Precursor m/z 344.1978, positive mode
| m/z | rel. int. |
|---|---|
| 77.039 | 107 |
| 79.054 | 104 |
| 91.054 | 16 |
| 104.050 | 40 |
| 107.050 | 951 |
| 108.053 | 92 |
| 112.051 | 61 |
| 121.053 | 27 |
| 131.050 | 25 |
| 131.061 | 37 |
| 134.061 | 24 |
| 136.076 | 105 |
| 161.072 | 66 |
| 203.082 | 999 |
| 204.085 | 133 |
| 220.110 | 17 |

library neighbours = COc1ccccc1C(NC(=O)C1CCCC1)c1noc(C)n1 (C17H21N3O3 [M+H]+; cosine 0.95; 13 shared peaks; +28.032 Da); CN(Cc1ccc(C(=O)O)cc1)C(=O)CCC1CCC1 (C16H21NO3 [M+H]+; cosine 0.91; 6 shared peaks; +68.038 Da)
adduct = [M+H]+
formula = C19H25N3O3
fragments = 203.082 C11H11N2O2+; 161.072 C9H9N2O+; 136.076 C8H10NO+; 112.051 C4H6N3O+; 107.050 C7H7O+; 104.050 C7H6N+; 79.054 C6H7+; 77.039 C6H5+
smiles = C(CC(=O)NC(c1noc(C)n1)c1ccccc1OC)C1CCCC1
instrument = Bruker timsTOF Pro 2
collision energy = 20/40/60 eV combined
ccs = 185.3
